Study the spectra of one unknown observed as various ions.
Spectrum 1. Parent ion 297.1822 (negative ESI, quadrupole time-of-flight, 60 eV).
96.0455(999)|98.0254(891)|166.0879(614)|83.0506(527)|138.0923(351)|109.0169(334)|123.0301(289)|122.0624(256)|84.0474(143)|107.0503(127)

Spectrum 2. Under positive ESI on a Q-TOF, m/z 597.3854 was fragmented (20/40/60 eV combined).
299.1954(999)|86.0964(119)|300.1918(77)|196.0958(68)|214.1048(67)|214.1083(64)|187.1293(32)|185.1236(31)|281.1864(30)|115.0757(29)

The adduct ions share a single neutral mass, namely 298.1895 from 297.1822 as [M-H]-, 298.1891 from 597.3854 as [2M+H]+.
- Elemental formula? C15H26N2O4
- Fragment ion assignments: from the [M-H]- precursor, 166.0879 C9H12NO2-; 138.0923 C8H12NO-; 98.0254 C4H4NO2-; 96.0455 C5H6NO-; 83.0506 C5H7O-
- Resolved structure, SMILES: CC(C)CN1CC(C(=O)NC2(CO)CCCOC2)CC1=O
